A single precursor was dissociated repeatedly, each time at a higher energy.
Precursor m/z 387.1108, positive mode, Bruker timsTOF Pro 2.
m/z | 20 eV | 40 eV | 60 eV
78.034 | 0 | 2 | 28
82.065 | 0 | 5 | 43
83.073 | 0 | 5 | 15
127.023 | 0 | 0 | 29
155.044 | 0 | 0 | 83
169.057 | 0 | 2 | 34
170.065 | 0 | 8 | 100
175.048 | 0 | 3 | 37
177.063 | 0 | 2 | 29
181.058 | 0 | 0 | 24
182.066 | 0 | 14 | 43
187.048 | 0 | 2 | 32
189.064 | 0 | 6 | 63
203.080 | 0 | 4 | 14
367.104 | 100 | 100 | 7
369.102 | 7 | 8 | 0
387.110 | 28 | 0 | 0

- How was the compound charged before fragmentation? [M+H]+
- Formula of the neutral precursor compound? C16H17F3N4O2S
- Assigned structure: O=S(=O)(c1cccnc1)N1CCCN(c2ccc(C(F)(F)F)cn2)CC1
